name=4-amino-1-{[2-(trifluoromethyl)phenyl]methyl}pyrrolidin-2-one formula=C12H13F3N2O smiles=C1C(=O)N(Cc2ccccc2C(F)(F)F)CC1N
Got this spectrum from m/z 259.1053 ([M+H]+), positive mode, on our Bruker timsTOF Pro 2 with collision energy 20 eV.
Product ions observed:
DOMINANT (over 30%): m/z 157.077, 177.083, 219.094 [C12H12FN2O+], 239.100 [C12H13F2N2O+]
INTERMEDIATE (5 to 30%): m/z 136.056 [C8H7FN+], 159.042 [C8H6F3+], 199.087 [C12H11N2O+], 222.073 [C12H10F2NO+], 259.106 [C12H14F3N2O+]
MINOR (up to 5%): m/z 171.093, 217.095 [C10H12F3N2+]
CCS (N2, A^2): 147.7
